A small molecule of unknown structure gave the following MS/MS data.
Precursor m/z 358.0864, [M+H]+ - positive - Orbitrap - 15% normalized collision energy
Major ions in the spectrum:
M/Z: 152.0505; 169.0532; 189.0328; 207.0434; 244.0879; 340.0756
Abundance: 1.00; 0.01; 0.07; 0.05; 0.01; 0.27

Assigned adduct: [M+H]+. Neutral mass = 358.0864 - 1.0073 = 357.0791 Da.
Formula: C14H16FN3O5S, -1.0 ppm, RDBE 8 (one of 56 candidates at 5 ppm).
Assign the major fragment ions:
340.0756 C14H15FN3O4S+, loss of water (H2O)
189.0328 C6H9N2O3S+, loss of C8H8FNO2
152.0505 C8H7FNO+, loss of C6H10N2O4S
Pieces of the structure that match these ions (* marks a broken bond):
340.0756 *C(=O)c1c(C)ccc(F)c1NS(=O)(=O)c1cnn(CCOC)c1
189.0328 *S(=O)(=O)c1cnn(CCOC)c1
152.0505 *Nc1c(F)ccc(C)c1C(*)=O
Conclusion: 3-fluoro-2-[1-(2-methoxyethyl)-1H-pyrazole-4-sulfonamido]-6-methylbenzoic acid, C14H16FN3O5S, COCCn1cc(S(=O)(=O)Nc2c(F)ccc(C)c2C(=O)O)cn1.
